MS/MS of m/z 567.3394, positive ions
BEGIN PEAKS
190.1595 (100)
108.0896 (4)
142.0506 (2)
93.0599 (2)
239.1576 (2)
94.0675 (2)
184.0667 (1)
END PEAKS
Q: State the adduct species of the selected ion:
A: [2M+Na]+
Q: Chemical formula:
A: C14H20N6
Q: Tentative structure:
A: n1nnc2ccc(N(CC3CCCCC3)C3CC3)nn12
Q: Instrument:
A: Bruker timsTOF Pro 2
Q: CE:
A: 60 eV
Q: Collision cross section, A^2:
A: 272.2
